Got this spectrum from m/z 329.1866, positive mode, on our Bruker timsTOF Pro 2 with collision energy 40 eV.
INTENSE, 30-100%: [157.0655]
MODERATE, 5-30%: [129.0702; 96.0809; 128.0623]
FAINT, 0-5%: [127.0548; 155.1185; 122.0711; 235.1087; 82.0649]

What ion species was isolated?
[M+H]+
Candidate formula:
C19H24N2O3
Which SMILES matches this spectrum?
CNC(=O)CC1(O)CCCN(C(=O)c2ccc3c(c2)CCC=C3)C1
